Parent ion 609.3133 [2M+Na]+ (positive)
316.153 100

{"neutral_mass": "293.1627", "formula": "C16H23NO4", "instrument": "Bruker timsTOF Pro 2", "collision_energy": "stepped 20/40/60 eV", "ccs": "254.9"}
